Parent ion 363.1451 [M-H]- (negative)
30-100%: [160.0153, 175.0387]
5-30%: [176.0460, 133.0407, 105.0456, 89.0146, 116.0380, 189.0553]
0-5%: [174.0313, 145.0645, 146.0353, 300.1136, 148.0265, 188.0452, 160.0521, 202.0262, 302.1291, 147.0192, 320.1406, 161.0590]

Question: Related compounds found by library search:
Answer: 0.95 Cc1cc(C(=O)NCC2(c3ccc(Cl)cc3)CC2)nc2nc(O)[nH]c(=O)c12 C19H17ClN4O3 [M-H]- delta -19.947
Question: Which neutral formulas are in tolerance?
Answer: C11H26ClFN4O6 (-0.3 ppm), C20H20N4O3 (-3.2 ppm), C15H23F3N4OS (-5.7 ppm), C13H28ClF2N2O3P (+8.1 ppm); 81 CHNOPSFCl formulas within 10 ppm
Question: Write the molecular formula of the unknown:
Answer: C20H20N4O3
Question: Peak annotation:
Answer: 176.0460 C8H6N3O2-, 174.0313 C8H4N3O2-, 160.0153 C7H2N3O2-, 146.0353 C7H4N3O-, 145.0645 C10H9O-
Question: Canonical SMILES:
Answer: Cc1ccccc1C1(CNC(=O)c2cc(C)c3c(=O)[nH]c(O)nc3n2)CC1
Question: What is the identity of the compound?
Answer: 2-hydroxy-5-methyl-N-{[1-(2-methylphenyl)cyclopropyl]methyl}-4-oxo-3H,4H-pyrido[2,3-d]pyrimidine-7-carboxamide
Question: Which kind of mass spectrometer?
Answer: Bruker timsTOF Pro 2
Question: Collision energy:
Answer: 60 eV
Question: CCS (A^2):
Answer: 192.2
